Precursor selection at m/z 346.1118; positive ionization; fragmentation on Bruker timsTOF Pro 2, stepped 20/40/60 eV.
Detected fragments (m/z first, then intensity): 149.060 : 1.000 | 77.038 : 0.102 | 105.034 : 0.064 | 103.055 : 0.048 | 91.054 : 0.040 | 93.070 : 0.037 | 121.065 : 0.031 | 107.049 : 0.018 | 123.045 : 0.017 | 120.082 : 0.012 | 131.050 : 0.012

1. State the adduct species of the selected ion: [M+H]+
2. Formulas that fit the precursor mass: C10H21ClFN5O3S (+2.2 ppm), C18H19NO4S (+3.0 ppm), C9H24N5O3PS2 (-3.8 ppm), C11H24NO7PS (+9.9 ppm); 75 CHNOPSFCl formulas within 10 ppm
3. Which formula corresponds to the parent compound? C18H19NO4S
4. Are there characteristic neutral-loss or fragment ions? 91.054 = benzyl/tropylium; 77.038 = phenyl
5. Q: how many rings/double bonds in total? 10
6. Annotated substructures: amide, benzene ring
7. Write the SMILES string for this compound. Cc1ccc(NC(=O)CS(=O)Cc2cccc3c2OCCO3)cc1
